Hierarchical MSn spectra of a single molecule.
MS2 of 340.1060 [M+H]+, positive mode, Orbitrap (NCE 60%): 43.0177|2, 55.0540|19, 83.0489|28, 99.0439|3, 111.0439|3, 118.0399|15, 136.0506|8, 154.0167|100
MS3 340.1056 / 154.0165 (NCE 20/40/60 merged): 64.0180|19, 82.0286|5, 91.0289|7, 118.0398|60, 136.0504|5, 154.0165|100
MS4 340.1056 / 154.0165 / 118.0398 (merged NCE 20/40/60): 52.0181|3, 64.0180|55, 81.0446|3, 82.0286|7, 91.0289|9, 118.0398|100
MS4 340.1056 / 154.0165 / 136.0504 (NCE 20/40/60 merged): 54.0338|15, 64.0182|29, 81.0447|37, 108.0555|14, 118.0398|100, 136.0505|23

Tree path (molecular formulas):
C15H19ClN3O4+, minus C9H14O4 gives C6H5ClN3+, minus ClH gives C6H4N3+
Formula: C15H18ClN3O4. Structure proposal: CC1(C)OC2C(n3ccc4c(Cl)ncnc43)OC(CO)C2(C)O1.
